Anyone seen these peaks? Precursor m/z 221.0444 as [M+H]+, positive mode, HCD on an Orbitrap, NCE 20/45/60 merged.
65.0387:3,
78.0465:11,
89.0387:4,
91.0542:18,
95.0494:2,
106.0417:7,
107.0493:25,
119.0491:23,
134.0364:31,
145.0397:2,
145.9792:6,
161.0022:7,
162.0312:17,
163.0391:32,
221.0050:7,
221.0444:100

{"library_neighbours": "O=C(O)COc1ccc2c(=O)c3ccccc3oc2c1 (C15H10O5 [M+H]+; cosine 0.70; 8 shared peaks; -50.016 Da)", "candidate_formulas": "C11H8O5 (-0.2 ppm), C6H11F3O3S (-4.4 ppm), C4H11ClF2N4S (+4.6 ppm); 7 CHNOPSFCl formulas within 5 ppm", "formula": "C11H8O5", "smiles": "O=C(O)COc1ccc2ccc(=O)oc2c1"}
